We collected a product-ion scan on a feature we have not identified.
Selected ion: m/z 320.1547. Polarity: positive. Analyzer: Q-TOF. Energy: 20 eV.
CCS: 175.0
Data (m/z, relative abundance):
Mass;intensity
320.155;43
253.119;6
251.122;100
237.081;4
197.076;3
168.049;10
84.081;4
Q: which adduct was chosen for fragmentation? [M+H]+. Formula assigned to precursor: C15H22N5OS+. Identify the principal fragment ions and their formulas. 251.122 C13H19N2OS+; 168.049 C8H10NOS+; 84.081 C5H10N+. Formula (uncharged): C15H21N5OS. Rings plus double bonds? 8. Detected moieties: amide, piperidine, thiazole. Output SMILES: CC(C)(C)c1nc(C(=O)N2CCCC(n3cncn3)C2)cs1.
